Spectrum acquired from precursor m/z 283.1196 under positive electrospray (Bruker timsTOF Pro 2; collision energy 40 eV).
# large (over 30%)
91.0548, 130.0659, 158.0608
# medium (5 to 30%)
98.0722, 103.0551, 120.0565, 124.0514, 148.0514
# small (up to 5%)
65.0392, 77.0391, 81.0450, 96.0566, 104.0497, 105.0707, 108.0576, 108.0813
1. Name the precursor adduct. [M+H]+
2. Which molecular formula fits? C15H14N4O2
3. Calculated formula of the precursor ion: C15H15N4O2+
4. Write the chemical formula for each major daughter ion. 158.0608 C10H8NO+, 130.0659 C9H8N+, 124.0514 C5H6N3O+, 98.0722 C4H8N3+, 96.0566 C4H6N3+, 91.0548 C7H7+, 77.0391 C6H5+
5. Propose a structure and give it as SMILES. Cc1ccc(-c2cc(C(=O)Nc3cc(C)n[nH]3)on2)cc1
